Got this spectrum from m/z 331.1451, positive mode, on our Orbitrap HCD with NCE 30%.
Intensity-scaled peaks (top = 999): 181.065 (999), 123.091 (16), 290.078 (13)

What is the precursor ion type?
[M+H-H2O]+
What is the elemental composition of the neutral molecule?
C21H20N2O3
Main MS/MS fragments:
181.065 C13H9O+
2D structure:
Cn1cccc1C(O)CNC(=O)C1c2ccccc2Oc2ccccc21
